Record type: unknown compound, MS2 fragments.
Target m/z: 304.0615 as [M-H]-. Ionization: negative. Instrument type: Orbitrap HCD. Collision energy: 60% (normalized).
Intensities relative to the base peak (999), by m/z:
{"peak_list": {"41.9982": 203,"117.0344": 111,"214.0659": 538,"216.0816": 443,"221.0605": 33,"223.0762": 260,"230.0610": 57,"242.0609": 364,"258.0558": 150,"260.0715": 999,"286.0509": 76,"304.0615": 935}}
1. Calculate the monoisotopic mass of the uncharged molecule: 305.0688
2. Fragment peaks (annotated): 260.0715 C17H10NO2-; 242.0609 C17H8NO-; 216.0816 C16H10N-; 214.0659 C16H8N-; 41.9982 CNO-
3. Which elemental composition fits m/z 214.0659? C16H8N-
4. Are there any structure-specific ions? 41.9982 = cyanate
5. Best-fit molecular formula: C18H11NO4
6. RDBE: 14
7. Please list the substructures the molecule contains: imide; phenol; benzene ring
8. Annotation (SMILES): O=C1NC(=O)c2c(O)c(-c3ccccc3)c(O)c3cccc1c23
